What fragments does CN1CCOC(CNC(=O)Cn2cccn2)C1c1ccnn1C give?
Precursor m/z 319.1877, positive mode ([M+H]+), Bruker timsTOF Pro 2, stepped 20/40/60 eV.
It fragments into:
81.0458 447 C4H5N2+
109.0771 134 C6H9N2+
112.0767 975 C6H10NO+
125.0719 761 C6H9N2O+
137.0717 205 C7H9N2O+
138.0683 207 C6H8N3O+
182.1296 590 C9H16N3O+
194.1294 555 C10H16N3O+
223.1198 918 C10H15N4O2+
262.1305 821 C12H16N5O2+
288.1468 291 C14H18N5O2+
319.1882 999 C15H23N6O2+
